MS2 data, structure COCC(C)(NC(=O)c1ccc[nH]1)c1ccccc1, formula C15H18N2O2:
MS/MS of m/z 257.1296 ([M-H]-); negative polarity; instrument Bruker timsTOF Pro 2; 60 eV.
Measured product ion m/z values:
strong (>30%): 91.030 [C5H3N2-] 92.052 66.035 [C4H4N-]
medium (5-30%): 180.069 [C12H8N2-] 155.059 101.040 [C8H5-] 116.048 [C8H6N-] 102.034 153.061 144.045 [C9H6NO-]
weak (<5%): 106.030 90.034 133.064 [C9H9O-]
CCS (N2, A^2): 164.9
